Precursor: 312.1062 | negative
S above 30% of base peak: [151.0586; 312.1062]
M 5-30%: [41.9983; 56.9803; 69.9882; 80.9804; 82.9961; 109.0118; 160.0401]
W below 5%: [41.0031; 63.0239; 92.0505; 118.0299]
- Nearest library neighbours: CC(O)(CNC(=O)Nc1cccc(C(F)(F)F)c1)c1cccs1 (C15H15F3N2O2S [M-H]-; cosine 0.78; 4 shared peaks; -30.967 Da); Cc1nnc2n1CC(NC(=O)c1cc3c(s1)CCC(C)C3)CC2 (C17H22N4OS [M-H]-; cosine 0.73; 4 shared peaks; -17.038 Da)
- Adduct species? [M-H]-
- Write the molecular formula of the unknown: C18H19NO2S
- The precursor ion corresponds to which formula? C18H18NO2S-
- Product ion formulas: 160.0401 C9H6NO2-, 151.0586 C9H11S-, 109.0118 C6H5S-, 80.9804 C4HS-, 41.9983 CNO-
- Structural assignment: CC(=O)c1cccc(NC(=O)c2csc3c2CCC(C)C3)c1
- MS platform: Orbitrap ID-X, MSn scans merged into one pseudo-MS2
- Collision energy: stepped or merged NCE 20/40/45/60
